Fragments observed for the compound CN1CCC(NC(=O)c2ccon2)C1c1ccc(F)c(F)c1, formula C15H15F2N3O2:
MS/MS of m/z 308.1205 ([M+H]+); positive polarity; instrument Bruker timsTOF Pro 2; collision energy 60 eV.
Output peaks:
high [>30%]:
127.036 [C7H5F2+] 133.045 [C9H6F+] 164.043 [C10H6F2+] 135.045 96.009 [C4H2NO2+] 153.047 145.045 [C10H6F+] 180.062 [C10H8F2N+]
mid [5-30%]:
151.036 [C9H5F2+] 179.055 [C10H7F2N+] 194.077 [C11H10F2N+] 77.039
